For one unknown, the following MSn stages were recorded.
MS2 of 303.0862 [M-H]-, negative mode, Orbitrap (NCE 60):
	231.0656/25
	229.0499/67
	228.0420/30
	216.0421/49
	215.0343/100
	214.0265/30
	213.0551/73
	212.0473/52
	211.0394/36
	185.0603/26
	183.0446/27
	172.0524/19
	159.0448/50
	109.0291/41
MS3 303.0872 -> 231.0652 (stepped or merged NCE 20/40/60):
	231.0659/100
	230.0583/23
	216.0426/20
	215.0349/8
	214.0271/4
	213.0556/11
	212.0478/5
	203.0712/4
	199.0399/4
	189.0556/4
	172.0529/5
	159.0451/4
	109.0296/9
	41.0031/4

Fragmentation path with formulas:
C16H15O6- -(C3H4O2)-> C13H11O4-
FORMULA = C16H16O6
CLASS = Ethers
NP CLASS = Shikimates and Phenylpropanoids / Isoflavonoids
SMILES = OCC1(O)COc2cc(O)ccc2-c2cc(O)c(O)cc2C1
NAME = (R)-7-(Hydroxymethyl)-7,8-dihydro-6H-dibenzo[b,d]oxocine-3,7,10,11-tetraol
